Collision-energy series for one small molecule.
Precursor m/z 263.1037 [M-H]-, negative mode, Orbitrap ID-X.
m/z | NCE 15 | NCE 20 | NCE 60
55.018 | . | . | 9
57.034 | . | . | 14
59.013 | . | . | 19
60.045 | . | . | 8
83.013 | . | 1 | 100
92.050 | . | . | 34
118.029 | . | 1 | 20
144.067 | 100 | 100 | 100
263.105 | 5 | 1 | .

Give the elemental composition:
C13H16N2O4
Structure, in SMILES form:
O=C(O)CC1COCCN1C(=O)Cc1ccncc1
